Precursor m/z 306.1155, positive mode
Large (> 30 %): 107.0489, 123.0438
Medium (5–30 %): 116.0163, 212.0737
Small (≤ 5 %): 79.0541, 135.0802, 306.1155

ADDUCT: [M+H]+
FORMULA: C16H19NO3S
FRAGMENTS: 212.0737 C10H14NO2S+; 135.0802 C9H11O+; 123.0438 C7H7O2+; 116.0163 C4H6NOS+; 107.0489 C7H7O+; 79.0541 C6H7+
SMILES: Cc1cc(C(=O)N2CCSC(c3ccco3)CC2)c(C)o1
INSTRUMENT: Orbitrap ID-X
COLLISION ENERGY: NCE 20%
